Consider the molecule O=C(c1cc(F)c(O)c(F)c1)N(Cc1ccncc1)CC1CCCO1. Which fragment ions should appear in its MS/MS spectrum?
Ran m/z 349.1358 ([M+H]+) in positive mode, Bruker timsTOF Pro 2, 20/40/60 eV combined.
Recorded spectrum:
strong (>30%): 349.138 192.127
medium (5-30%): 157.010 121.076 107.061 80.050
weak (<5%): 93.058
